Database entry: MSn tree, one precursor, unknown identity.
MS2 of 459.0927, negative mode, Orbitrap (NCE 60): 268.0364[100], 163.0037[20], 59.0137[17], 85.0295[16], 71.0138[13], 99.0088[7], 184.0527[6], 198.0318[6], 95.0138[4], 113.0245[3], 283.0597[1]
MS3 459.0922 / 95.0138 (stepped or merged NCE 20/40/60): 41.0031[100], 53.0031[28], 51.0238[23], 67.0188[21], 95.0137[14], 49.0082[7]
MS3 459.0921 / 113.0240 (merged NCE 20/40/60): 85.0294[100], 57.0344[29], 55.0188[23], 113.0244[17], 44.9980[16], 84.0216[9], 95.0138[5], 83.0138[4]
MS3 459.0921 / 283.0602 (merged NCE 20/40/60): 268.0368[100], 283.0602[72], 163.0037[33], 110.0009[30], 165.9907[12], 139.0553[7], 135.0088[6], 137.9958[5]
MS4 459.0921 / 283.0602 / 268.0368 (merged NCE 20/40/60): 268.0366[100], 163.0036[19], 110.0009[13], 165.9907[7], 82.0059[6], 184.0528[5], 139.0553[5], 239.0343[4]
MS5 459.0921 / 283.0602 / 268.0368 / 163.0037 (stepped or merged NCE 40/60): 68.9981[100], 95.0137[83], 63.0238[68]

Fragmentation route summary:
C22H19O11-, minus C17H16O9 gives C5H3O2-
C22H19O11-, minus C17H14O8 gives C5H5O3-
C22H19O11-, minus C6H8O6 gives C16H11O5-, minus CH3 gives C15H8O5-
Question: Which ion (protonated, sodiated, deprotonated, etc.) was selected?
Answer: [M-H]-
Question: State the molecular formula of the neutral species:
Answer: C22H20O11
Question: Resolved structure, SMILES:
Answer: COc1c(OC2OC(C(=O)O)C(O)C(O)C2O)cc(O)c2c(=O)cc(-c3ccccc3)oc12
Question: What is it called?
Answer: Wogonoside
